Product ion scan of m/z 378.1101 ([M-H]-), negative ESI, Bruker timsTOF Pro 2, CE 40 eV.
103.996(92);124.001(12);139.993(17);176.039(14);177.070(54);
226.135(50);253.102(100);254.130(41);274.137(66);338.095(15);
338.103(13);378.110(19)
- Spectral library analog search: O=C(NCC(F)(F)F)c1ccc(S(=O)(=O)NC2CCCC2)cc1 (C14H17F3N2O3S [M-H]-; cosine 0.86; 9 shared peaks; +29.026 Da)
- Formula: C15H20F3N3O3S
- Main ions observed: 338.095 C15H17FN3O3S-; 253.102 C12H17N2O2S-; 177.070 C6H13N2O2S-; 124.001 C3HF3NO-
- Can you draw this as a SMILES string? CN1CCCC(NS(=O)(=O)c2ccc(C(=O)NCC(F)(F)F)cc2)C1
